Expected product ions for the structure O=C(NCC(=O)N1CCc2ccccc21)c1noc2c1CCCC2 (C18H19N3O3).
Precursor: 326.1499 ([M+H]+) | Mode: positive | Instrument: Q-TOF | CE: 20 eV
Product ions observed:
peaks = [(120.0814, 1000, "C8H10N+"), (122.0606, 22, "C7H8NO+"), (151.0872, 54, "C8H11N2O+"), (162.0555, 51, "C9H8NO2+"), (179.0823, 301, "C9H11N2O2+"), (207.0774, 112, "C10H11N2O3+")]
CCS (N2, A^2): 180.8
